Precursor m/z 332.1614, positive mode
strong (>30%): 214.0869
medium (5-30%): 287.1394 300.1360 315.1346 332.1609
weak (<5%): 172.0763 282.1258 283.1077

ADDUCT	[M+H]+
FORMULA	C17H21N3O4
SMILES	COCC(NC(=O)CCc1ncc(-c2ccc(C)cc2)o1)C(N)=O
NAME	3-methoxy-2-{3-[5-(4-methylphenyl)-1,3-oxazol-2-yl]propanamido}propanamide
INSTRUMENT	Bruker timsTOF Pro 2
COLLISION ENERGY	20 eV
CCS	182.4
